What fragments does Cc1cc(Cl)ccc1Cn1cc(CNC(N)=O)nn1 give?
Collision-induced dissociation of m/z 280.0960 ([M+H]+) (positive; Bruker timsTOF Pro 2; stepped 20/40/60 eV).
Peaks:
strong (>30%): 139.0315 [C8H8Cl+]
medium (5-30%): 192.0581 103.0547 [C8H7+] 77.0395 [C6H5+] 104.0622 [C8H8+] 237.0908 [C11H14ClN4+] 157.0892
weak (<5%): 156.0816 191.0504 220.0645 [C11H11ClN3+]
Ion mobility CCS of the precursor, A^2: 166.2
